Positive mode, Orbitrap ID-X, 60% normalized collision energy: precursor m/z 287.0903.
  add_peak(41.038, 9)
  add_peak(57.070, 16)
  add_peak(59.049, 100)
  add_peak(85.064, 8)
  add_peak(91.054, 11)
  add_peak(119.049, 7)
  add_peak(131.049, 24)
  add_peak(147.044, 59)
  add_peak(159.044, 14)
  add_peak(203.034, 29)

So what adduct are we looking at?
[M+H]+
Formula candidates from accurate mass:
C11H14F4O4 (+0.7 ppm), C8H18N2O7S (-1.6 ppm), C16H14O5 (-3.8 ppm), C8H16ClFN4O4 (-4.8 ppm); 22 CHNOPSFCl formulas within 5 ppm
What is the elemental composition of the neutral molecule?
C16H14O5
What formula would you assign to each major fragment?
203.034 C11H7O4+; 159.044 C10H7O2+; 85.064 C5H9O+; 59.049 C3H7O+; 57.070 C4H9+; 41.038 C3H5+
Fingerprint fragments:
57.070 = butyl cation
DBE:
10
NP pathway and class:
Shikimates and Phenylpropanoids > Coumarins > Furocoumarins
Putative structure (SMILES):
CC1(C)OC1COc1c2ccoc2cc2oc(=O)ccc12
What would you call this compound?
(+)-Oxypeucedanin
Where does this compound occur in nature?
Angelica dahurica, Prangos latiloba, Prangos uloptera, Peucedanum palustre and 22 more
